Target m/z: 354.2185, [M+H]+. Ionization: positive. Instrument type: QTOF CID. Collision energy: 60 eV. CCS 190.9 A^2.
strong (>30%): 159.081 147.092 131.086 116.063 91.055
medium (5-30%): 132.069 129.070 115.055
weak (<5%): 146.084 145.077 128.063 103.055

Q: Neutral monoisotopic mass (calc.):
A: 353.2103
Q: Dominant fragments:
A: 159.081 C11H11O+, 147.092 C9H11N2+, 132.069 C8H8N2+, 131.086 C10H11+, 129.070 C10H9+, 116.063 C9H8+, 115.055 C9H7+, 91.055 C7H7+
Q: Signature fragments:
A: 91.055 = benzyl/tropylium
Q: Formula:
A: C21H27N3O2
Q: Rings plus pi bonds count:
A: 10
Q: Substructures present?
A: amide, methoxy, benzene ring, pyrrolidine, imidazole
Q: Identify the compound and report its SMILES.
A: COC1CC(c2nc(C)c(C)[nH]2)N(C(=O)c2ccc(C)c3c2CCC3)C1
Q: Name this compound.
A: 2-[(2S,4R)-4-methoxy-1-(7-methyl-2,3-dihydro-1H-indene-4-carbonyl)pyrrolidin-2-yl]-4,5-dimethyl-1H-imidazole
